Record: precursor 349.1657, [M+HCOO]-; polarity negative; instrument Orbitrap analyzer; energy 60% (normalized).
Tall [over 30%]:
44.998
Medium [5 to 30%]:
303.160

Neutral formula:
C18H24O4
RDBE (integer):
7
Identified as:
Estetrol
Write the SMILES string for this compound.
C1(O)C(O)C(O)C2C3CCc4cc(O)ccc4C3CCC12C
